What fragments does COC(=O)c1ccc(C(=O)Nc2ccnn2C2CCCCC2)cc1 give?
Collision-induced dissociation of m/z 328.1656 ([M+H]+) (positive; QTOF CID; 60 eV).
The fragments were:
mz_array = [75.0228, 77.0385, 79.0544, 82.0399, 85.0395, 92.0260, 103.0181, 105.0337, 107.0495, 110.0349, 119.0134, 120.0209, 135.0444, 163.0394, 169.0634, 228.0771];
intensity_array = [25.1, 22.1, 3.4, 2.7, 2.7, 5.0, 74.9, 4.7, 7.4, 4.8, 17.3, 34.5, 100.0, 59.3, 4.6, 44.6];
Collision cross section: 185.5
